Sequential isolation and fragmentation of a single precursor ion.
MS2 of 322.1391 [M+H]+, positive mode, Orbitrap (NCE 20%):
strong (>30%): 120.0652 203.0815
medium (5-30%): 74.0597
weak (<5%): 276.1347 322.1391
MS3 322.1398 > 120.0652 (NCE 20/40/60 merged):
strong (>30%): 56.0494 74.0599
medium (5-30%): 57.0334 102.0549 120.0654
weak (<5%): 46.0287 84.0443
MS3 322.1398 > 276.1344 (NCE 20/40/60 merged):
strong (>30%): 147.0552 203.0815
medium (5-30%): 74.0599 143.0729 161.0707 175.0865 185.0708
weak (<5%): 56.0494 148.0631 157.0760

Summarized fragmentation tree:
C15H20N3O5+ -(C11H10N2O2)-> C4H10NO3+
C15H20N3O5+ -(CH2O2)-> C14H18N3O3+
1. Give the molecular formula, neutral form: C15H19N3O5
2. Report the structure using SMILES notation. CC(O)(CNC(=O)CCCc1ccc2[nH]c(=O)[nH]c2c1)C(=O)O
